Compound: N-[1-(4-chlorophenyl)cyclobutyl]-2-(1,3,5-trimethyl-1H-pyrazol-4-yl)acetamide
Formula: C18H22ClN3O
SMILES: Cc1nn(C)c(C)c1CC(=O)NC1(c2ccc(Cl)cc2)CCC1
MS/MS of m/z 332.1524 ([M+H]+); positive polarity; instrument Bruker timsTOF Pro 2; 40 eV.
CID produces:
82.0653 / 89 [C5H8N+],
83.0731 / 61 [C5H9N+],
123.0923 / 999 [C7H11N2+],
129.0704 / 45 [C10H9+],
130.0778 / 74 [C10H10+],
137.0158 / 113 [C8H6Cl+],
151.0873 / 254 [C8H11N2O+],
154.0425 / 89 [C8H9ClN+],
165.0470 / 45 [C10H10Cl+],
168.1139 / 68 [C8H14N3O+],
304.1217 / 217 [C16H19ClN3O+]
Ion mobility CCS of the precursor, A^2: 182.5
